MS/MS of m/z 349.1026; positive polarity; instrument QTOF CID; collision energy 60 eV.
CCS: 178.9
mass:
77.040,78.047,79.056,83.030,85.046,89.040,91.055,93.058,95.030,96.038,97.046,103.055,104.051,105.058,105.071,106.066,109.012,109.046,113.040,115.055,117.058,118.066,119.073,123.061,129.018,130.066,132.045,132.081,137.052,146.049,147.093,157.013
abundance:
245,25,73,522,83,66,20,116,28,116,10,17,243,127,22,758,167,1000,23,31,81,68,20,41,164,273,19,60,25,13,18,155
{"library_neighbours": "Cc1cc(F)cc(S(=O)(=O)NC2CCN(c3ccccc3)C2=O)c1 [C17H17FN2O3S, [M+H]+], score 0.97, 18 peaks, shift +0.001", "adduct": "[M+H]+", "formula": "C17H17FN2O3S", "rdbe": "10", "smiles": "Cc1cccc(F)c1S(=O)(=O)NC1CCN(c2ccccc2)C1=O"}
